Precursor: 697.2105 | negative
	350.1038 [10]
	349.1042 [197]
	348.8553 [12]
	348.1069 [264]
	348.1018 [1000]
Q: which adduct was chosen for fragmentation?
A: [2M-H]-
Q: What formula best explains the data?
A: C16H19N3O4S
Q: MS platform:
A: Bruker timsTOF Pro 2
Q: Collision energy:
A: 20 eV
Q: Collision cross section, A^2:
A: 247.9
